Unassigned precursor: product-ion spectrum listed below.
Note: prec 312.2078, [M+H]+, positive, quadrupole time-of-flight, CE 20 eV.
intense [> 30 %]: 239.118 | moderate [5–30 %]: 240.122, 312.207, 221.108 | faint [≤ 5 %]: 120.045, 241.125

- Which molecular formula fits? C19H25N3O
- How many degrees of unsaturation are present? 9
- Any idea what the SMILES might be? CCN(CC)C(CNC(=O)c1cccc(C)n1)c1ccccc1
